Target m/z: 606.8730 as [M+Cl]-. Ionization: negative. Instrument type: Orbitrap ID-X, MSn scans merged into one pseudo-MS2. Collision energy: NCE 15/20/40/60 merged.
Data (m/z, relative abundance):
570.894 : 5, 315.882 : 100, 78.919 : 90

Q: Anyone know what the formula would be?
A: C16H8Br2F6N6O
Q: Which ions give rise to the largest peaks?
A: 570.894 C16H7Br2F6N6O-, 315.882 C7H4Br2N5-, 78.919 Br-
Q: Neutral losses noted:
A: ClH (hydrogen chloride) to 570.894
Q: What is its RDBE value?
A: 12
Q: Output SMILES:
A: c1(NC(=O)Nc2c(Br)cc(Br)cc2-c2nn[nH]n2)cc(C(F)(F)F)cc(C(F)(F)F)c1
